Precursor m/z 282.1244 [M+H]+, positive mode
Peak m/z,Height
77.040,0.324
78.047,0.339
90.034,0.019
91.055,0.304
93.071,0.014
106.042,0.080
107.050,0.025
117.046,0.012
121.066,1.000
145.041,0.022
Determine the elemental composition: C16H15N3O2. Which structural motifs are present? methoxy, benzene ring, pyrimidine. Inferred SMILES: c1cccc2nc(NCc3ccc(OC)cc3)[nH]c(=O)c12. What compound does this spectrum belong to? 2-{[(4-methoxyphenyl)methyl]amino}-3,4-dihydroquinazolin-4-one. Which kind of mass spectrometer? Bruker timsTOF Pro 2. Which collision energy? 60 eV. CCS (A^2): 162.5.
